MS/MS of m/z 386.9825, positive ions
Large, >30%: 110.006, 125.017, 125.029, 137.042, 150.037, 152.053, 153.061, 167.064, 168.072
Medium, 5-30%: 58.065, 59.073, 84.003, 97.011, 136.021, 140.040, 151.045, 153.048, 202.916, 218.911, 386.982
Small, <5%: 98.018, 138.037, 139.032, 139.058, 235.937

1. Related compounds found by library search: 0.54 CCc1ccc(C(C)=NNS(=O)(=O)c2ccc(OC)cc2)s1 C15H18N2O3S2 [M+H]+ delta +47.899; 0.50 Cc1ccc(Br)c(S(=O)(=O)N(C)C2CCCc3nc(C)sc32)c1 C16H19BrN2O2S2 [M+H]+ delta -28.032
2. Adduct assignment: [M+H]+
3. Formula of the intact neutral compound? C14H15BrN2O2S2
4. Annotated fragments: 168.072 C8H12N2S+; 167.064 C8H11N2S+; 110.006 C5H4NS+
5. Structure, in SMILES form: CC(C)C(=NNS(=O)(=O)c1ccc(Br)cc1)c1cccs1
6. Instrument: Orbitrap ID-X
7. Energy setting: NCE 30%
